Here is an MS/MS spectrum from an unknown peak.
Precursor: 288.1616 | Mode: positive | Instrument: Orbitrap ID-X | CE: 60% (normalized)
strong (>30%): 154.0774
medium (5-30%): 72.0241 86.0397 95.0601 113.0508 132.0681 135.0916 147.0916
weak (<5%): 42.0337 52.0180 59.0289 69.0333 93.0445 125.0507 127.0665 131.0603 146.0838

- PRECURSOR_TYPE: [M+H]+
- what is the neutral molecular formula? C15H18FN5
- Tentative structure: Cc1cc(C)nc(C2CN(c3nc(C)nc(C)c3F)C2)n1
